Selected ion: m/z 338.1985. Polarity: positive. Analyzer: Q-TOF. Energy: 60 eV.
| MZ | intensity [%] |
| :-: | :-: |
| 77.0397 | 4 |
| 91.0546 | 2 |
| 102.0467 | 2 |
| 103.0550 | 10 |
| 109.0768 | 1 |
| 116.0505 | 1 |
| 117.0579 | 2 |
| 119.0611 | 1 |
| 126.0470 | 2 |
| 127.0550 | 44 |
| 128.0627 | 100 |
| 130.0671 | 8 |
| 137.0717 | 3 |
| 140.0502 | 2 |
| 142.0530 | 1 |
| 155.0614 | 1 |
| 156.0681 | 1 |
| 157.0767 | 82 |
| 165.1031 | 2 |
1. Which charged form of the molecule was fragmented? [M+H]+
2. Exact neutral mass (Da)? 337.1903
3. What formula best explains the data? C19H23N5O
4. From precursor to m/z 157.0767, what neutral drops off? C9H15N3O
5. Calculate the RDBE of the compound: 11
6. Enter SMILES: CCn1cc(C(=O)NCc2ccc(-c3ccn[nH]3)cc2)c(C(C)C)n1
